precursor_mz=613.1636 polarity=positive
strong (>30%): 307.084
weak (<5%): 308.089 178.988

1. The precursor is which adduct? [2M+H]+
2. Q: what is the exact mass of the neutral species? 306.0771
3. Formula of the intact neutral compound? C15H15ClN2O3
4. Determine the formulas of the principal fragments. 307.084 C15H16ClN2O3+
5. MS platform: Bruker timsTOF Pro 2
6. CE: 20 eV
7. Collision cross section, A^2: 223.1
